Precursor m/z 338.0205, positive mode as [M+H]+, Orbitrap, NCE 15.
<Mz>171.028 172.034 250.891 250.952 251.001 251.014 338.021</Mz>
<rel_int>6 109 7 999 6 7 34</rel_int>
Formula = C15H16BrNOS
Fragments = 250.952 C11H8BrS+; 172.034 C11H8S+
Smiles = Brc1cc(-c2ccccc2)c(CN2CCOCC2)s1
